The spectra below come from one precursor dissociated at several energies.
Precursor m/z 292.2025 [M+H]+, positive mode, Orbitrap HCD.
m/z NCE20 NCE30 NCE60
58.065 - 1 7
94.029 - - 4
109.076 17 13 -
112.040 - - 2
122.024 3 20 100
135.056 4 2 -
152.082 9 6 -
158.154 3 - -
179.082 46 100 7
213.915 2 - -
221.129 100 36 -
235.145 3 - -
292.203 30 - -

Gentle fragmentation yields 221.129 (C12H17N2O2+) as the main ion, while stronger fragmentation makes 122.024 (C6H4NO2+) the main ion.
FRAGMENTS	221.129 C12H17N2O2+, 179.082 C9H11N2O2+, 122.024 C6H4NO2+, 109.076 C6H9N2+
FORMULA	C16H25N3O2
SMILES	CC(C)Oc1ccc(C(=O)NCC(C)N(C)C2CC2)cn1
